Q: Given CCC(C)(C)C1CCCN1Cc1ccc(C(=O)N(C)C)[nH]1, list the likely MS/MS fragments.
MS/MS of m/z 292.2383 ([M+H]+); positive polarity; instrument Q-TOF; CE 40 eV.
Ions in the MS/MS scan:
strong (>30%): 151.0870 [C8H11N2O+] 106.0293 [C6H4NO+] 142.1593 [C9H20N+]
medium (5-30%): 78.0341 [C5H4N+] 123.0924 [C7H11N2+] 108.0450 [C6H6NO+] 83.0857 [C6H11+] 69.0701 [C5H9+] 80.0500 [C5H6N+]
weak (<5%): 82.0657 [C5H8N+]
